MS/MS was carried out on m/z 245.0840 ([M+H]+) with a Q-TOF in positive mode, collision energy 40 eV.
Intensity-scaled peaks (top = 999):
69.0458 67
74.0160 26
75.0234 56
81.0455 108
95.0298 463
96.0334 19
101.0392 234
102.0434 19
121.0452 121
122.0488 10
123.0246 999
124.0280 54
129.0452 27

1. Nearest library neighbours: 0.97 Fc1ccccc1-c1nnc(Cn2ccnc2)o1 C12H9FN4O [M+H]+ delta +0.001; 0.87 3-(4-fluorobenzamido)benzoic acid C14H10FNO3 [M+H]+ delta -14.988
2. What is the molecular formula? C12H9FN4O
3. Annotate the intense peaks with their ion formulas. 95.0298 C6H4F+, 75.0234 C6H3+, 69.0458 C3H5N2+
4. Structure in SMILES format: Fc1cccc(-c2nnc(Cn3ccnc3)o2)c1
